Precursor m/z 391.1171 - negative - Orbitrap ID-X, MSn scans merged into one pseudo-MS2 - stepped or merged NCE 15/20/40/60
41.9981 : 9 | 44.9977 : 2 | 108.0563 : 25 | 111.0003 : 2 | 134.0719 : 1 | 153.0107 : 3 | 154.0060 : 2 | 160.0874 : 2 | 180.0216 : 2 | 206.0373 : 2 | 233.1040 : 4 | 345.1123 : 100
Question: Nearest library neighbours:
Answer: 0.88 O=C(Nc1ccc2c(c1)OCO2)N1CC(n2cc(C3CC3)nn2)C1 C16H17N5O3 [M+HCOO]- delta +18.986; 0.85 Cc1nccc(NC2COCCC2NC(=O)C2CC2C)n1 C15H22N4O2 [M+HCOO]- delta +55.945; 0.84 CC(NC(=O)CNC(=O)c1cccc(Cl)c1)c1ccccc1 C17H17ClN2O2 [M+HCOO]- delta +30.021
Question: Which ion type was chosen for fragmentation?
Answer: [M+HCOO]-
Question: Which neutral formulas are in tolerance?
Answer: C15H23FN2O2S2 (+1.2 ppm), C13H24ClFO7 (-1.6 ppm), C17H19ClN4O2 (-2.2 ppm), C11H24Cl2N4O4 (+4.2 ppm), C10H18N8O4S (+5.0 ppm); 48 CHNOPSFCl formulas within 5 ppm
Question: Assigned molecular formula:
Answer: C17H19ClN4O2
Question: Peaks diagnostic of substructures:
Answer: 41.9981 = cyanate
Question: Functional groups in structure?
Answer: amide, benzene ring, pyrimidine, aryl chloride
Question: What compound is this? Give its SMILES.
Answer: Cc1nccc(NC2COCCC2NC(=O)c2ccc(Cl)cc2)n1
